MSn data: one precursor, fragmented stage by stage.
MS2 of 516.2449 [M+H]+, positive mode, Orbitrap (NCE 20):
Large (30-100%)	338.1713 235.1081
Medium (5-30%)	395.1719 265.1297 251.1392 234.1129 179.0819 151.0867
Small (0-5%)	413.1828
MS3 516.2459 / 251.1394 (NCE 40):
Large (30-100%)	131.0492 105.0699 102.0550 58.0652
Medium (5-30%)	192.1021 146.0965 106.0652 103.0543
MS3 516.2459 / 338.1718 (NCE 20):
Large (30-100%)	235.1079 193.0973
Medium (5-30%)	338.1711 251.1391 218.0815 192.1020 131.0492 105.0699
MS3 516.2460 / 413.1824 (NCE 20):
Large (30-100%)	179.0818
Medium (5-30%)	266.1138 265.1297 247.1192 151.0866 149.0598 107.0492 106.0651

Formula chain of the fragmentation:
C25H34N5O7+, minus C12H15N3O4 gives C13H19N2O3+
C25H34N5O7+, minus C9H10N2O2 gives C16H24N3O5+
C25H34N5O7+, minus C4H9NO2 gives C21H25N4O5+
FORMULA	C25H33N5O7
SMILES	CCC(NC(=O)CC(NC(=O)C(CO)NC(=O)C(CC)NC(=O)c1ccc[nH]1)c1ccccc1)C(=O)O
NAME	Asterinin D
